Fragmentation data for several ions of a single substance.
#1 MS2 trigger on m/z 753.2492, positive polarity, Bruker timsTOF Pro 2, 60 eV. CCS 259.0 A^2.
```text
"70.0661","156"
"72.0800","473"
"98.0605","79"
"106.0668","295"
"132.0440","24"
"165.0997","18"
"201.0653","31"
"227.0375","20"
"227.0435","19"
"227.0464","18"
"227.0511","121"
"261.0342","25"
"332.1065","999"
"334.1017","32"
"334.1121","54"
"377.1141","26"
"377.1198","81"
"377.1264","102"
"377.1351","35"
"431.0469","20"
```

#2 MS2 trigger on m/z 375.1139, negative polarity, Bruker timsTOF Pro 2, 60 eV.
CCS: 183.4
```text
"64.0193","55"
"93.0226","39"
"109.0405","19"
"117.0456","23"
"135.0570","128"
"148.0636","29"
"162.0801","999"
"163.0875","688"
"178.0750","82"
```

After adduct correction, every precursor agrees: 376.1210 from 753.2492 as [2M+H]+, 376.1212 from 375.1139 as [M-H]-.
1. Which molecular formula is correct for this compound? C17H20N4O4S
2. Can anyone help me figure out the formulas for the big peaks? from the [M-H]- precursor, 163.0875 C9H11N2O-; 162.0801 C9H10N2O-; 135.0570 C7H7N2O-; 64.0193 C4H2N-
3. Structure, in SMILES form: NC(=O)Cc1ccc(NS(=O)(=O)c2c[nH]c(C(=O)N3CCCC3)c2)cc1
